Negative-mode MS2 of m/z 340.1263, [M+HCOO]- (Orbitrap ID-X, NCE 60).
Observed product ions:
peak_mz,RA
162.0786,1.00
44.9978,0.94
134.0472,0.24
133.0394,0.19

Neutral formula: C12H17N5O4
Give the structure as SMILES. CCNc1ncnc2c1ncn2C1OC(CO)C(O)C1O
Library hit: n6-ethyladenosine
